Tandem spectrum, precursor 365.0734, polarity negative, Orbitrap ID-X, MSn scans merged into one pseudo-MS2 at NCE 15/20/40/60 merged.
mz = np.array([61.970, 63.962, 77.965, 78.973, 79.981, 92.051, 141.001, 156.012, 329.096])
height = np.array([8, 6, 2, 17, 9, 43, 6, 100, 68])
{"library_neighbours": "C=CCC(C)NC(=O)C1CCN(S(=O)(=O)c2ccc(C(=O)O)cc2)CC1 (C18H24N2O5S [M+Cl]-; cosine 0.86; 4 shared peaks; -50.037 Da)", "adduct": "[M+Cl]-", "formula": "C17H18N2O3S", "fragments": "329.096 C17H17N2O3S-; 156.012 C6H6NO2S-; 92.051 C6H6N-", "smiles": "O=C1CC(CNS(=O)(=O)c2ccccc2)CN1c1ccccc1"}
